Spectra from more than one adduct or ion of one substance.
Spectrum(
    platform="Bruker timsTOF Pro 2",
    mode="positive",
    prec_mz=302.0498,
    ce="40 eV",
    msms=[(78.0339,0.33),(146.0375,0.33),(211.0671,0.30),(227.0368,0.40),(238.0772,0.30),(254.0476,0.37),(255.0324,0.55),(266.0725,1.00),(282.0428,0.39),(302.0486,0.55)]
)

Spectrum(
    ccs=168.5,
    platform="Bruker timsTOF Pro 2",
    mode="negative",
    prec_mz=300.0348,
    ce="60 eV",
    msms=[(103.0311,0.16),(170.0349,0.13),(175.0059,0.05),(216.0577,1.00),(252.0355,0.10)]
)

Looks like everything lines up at 301.0425 from 302.0498 as [M+H]+; 301.0421 from 300.0348 as [M-H]- neutral.
Formula	C15H9ClFN3O
Fragments	from the [M+H]+ precursor, 282.0428 C15H9ClN3O+, 266.0725 C15H9FN3O+, 254.0476 C14H9ClN3+, 238.0772 C14H9FN3+
Smiles	c12cnccc1c(=O)[nH]c(C=Cc1c(F)cccc1Cl)n2
